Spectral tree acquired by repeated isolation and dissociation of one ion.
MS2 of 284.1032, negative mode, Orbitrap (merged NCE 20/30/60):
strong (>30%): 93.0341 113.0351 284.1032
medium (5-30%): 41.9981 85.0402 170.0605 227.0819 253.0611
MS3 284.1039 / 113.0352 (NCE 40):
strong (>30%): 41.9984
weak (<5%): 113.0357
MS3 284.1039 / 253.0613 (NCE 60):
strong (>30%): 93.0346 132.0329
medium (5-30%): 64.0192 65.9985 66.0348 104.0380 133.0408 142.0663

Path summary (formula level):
C15H14N3O3-, minus C11H9NO gives C4H5N2O2-
C15H14N3O3-, minus CH5N gives C14H9N2O3-
Which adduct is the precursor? [M-H]-
Neutral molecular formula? C15H15N3O3
Structure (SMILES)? CNC(=O)CNC(=O)c1ccnc(Oc2ccccc2)c1
